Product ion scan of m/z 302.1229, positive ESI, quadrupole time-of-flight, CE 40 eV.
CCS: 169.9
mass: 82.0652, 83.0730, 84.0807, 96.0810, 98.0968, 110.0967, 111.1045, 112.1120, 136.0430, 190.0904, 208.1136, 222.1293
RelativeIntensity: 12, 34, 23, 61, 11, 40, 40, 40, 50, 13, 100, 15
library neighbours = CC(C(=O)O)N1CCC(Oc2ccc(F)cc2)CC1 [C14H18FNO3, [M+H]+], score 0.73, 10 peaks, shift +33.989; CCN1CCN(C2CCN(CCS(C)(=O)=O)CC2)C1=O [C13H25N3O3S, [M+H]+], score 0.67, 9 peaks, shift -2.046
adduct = [M+H]+
candidate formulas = C14H20FNO3S (+2.8 ppm), C14H15N5O3 (-6.2 ppm), C13H23Cl2F2N (-6.4 ppm), C8H21Cl2N7O (-9.4 ppm); 34 CHNOPSFCl formulas within 10 ppm
formula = C14H20FNO3S
diagnostic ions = 84.0807 = tetrahydropyridinium (piperidine type)
smiles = CS(=O)(=O)CCN1CCC(Oc2ccc(F)cc2)CC1
